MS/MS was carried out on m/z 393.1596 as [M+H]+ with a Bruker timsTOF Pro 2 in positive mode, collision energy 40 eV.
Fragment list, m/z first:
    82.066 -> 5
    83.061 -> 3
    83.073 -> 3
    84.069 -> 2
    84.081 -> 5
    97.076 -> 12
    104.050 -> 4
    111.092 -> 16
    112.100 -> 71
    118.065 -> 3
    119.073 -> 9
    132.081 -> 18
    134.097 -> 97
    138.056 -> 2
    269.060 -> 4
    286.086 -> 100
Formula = C18H24N4O4S
Groups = amide, tertiary amine, aniline nitrogen, sulfonamide, benzene ring, piperazine, furan
Smiles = CN(CCN1CCN(S(=O)(=O)c2ccc(C(N)=O)o2)CC1)c1ccccc1
